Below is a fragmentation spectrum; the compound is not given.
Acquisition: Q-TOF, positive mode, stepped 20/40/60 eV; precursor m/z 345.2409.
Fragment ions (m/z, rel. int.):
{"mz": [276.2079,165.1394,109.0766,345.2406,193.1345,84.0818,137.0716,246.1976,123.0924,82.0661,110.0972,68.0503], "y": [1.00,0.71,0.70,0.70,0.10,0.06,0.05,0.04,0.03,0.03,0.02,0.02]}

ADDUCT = [M+H]+
FORMULA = C18H28N6O
SMILES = Cc1nn(CC(C)C)c(C)c1CC(=O)N1CCCC1Cn1ccnn1
